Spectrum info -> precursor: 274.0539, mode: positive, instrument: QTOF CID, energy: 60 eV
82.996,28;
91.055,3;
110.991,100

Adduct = [M+H]+
Neutral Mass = 273.0460
Formula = C14H11NO3S
Fragments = 110.991 C5H3OS+; 82.996 C4H3S+
Diagnostic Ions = 91.055 = benzyl/tropylium
Name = 1-(thiophene-3-carbonyl)-2,3-dihydro-1H-indole-3-carboxylic acid
Smiles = O=C(O)C1CN(C(=O)c2ccsc2)c2ccccc21
